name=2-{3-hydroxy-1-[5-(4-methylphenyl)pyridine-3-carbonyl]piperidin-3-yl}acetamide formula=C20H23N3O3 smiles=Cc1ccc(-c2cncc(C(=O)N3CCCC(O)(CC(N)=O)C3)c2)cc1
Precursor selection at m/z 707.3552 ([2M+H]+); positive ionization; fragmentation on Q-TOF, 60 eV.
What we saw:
#1 (196.075, 1000) <C13H10NO+>
#2 (319.145, 242) <C20H19N2O2+>
#3 (336.170, 282) <C20H22N3O2+>
CCS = 267.2
